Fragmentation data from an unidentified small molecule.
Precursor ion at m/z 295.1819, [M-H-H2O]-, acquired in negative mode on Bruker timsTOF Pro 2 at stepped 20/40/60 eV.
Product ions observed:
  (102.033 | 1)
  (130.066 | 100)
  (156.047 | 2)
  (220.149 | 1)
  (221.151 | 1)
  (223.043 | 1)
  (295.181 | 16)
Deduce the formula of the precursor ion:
C19H23N2O-
Which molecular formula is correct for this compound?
C19H26N2O2
Notes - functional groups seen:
alcohol, urea, benzene ring
Annotated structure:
O=C(NCCC1=CCCCCC1)NC1c2ccccc2CC1O
